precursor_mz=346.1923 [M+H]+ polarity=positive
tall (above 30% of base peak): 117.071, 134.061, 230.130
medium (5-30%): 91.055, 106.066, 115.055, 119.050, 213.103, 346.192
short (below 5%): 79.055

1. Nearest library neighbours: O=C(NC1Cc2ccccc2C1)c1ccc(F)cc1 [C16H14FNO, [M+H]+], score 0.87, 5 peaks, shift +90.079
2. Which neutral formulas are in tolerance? C11H28FN5O4S (+1.2 ppm), C22H23N3O (+2.6 ppm), C12H24FN9S (-2.7 ppm), C17H29FNO3P (-5.5 ppm), C18H29ClFNO2 (-6.0 ppm); 37 CHNOPSFCl formulas within 10 ppm
3. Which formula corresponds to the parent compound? C22H23N3O
4. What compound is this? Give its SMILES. Cc1cc(C)n(Cc2cccc(C(=O)NC3CCc4ccccc43)c2)n1
5. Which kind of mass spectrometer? Bruker timsTOF Pro 2
6. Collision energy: 20/40/60 eV combined
7. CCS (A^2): 196.4
